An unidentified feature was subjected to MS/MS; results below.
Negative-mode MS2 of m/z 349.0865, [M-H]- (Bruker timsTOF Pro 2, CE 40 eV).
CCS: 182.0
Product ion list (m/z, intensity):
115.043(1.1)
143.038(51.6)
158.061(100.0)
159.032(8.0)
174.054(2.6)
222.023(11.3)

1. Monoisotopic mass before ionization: 350.0936
2. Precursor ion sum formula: C16H17N2O5S-
3. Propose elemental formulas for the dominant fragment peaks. 222.023 C10H8NO3S-; 158.061 C10H8NO-
4. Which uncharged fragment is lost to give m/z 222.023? C6H9NO2
5. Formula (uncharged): C16H18N2O5S
6. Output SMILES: COc1ccc(S(=O)(=O)N2CCCCC2C(=O)O)c2ncccc12
